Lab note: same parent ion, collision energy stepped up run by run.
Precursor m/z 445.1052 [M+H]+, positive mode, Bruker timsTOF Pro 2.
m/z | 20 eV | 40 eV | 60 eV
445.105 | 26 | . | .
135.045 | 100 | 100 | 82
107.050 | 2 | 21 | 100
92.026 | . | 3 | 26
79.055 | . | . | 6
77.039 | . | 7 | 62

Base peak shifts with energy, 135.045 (C8H7O2+) first, then 107.050 (C7H7O+) at the top of the ramp.
{"fragments": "135.045 C8H7O2+; 107.050 C7H7O+; 92.026 C6H4O+; 77.039 C6H5+", "formula": "C19H19F3N2O5S", "smiles": "COc1cccc(C(=O)N2CCN(S(=O)(=O)c3ccc(OC(F)(F)F)cc3)CC2)c1"}
